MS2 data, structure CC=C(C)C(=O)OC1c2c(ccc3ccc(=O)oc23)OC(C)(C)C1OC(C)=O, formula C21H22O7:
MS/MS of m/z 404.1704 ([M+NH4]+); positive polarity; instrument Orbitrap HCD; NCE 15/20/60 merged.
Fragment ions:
strong (>30%): 175.039 [C10H7O3+] 245.081 [C14H13O4+] 287.092 [C16H15O5+]
medium (5-30%): 171.081 [C12H11O+] 199.076 [C13H11O2+] 227.071 [C14H11O3+]
weak (<5%): 128.062 143.086 153.070 181.065 [C13H9O+] 184.052 [C12H8O2+] 189.055 [C11H9O3+] 199.039 [C12H7O3+] 217.086 [C13H13O3+]
